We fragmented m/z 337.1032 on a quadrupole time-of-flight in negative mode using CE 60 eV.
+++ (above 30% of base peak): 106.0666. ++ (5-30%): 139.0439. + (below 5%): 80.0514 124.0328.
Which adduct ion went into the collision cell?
[M-H]-
Provide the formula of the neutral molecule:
C16H19FN2O3S
Output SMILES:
COc1ccc(S(=O)(=O)NCCc2ccncc2C)c(C)c1F
